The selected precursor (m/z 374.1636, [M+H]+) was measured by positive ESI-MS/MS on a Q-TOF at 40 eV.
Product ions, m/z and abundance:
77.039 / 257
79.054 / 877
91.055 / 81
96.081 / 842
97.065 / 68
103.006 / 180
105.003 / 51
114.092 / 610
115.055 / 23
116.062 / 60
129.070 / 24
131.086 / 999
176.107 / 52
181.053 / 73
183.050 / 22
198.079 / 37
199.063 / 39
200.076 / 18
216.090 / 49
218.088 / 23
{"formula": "C20H24ClN3O2", "fragments": "181.053 C9H10ClN2+, 131.086 C10H11+, 114.092 C6H12NO+, 103.006 C3H4ClN2+, 96.081 C6H10N+, 91.055 C7H7+, 79.054 C6H7+, 77.039 C6H5+", "rdbe": "10", "smiles": "O=C(Cc1cccc(C2CC2)c1)NC1CC(Cn2cc(Cl)cn2)CC1O"}
